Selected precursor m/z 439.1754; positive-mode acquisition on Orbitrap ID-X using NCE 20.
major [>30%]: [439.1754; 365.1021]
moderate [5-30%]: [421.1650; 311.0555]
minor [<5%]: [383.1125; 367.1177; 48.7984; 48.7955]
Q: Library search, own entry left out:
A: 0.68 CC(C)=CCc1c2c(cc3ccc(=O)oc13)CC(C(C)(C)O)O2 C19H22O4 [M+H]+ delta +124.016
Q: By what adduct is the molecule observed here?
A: [M+H]+
Q: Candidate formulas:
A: C25H26O7 (+0.6 ppm), C14H30F3N4O4PS (+0.9 ppm), C16H23ClF4N8 (+2.5 ppm); 108 CHNOPSFCl formulas within 5 ppm
Q: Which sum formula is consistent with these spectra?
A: C25H26O7
Q: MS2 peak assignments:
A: 421.1650 C25H25O6+, 383.1125 C21H19O7+, 365.1021 C21H17O6+, 311.0555 C17H11O6+
Q: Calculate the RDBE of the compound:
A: 13
Q: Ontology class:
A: Flavonoids / Flavones
Q: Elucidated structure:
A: c1(-c2ccc(O)cc2O)oc2c(CC(O)C(=C)C)c(O)cc(O)c2c(=O)c1CC=C(C)C
